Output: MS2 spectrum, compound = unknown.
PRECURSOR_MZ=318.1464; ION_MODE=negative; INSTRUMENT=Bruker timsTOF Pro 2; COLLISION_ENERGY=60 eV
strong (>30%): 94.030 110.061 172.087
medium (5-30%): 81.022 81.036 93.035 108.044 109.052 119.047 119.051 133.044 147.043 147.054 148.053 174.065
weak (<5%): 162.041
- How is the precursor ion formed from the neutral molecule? [M-H]-
- What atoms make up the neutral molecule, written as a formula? C16H21N3O4
- What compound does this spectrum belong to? 5-{[(3,5-dimethyl-1-propyl-1H-pyrazol-4-yl)formamido]methyl}-2-methylfuran-3-carboxylic acid
- Canonical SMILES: n1(CCC)nc(C)c(C(=O)NCc2cc(C(=O)O)c(C)o2)c1C
